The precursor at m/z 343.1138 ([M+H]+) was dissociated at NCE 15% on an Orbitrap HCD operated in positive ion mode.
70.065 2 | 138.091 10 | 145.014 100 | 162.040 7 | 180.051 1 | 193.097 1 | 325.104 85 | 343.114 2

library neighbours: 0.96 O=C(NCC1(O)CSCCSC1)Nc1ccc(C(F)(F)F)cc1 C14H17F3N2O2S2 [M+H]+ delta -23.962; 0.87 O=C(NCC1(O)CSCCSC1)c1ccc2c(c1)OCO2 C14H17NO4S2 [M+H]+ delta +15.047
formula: C15H22N2O3S2
fragments: 325.104 C15H21N2O2S2+, 162.040 C6H12NS2+, 145.014 C6H9S2+, 138.091 C8H12NO+
groups: alcohol, urea, thioether, benzene ring
smiles: CCOc1ccccc1NC(=O)NCC1(O)CSCCSC1
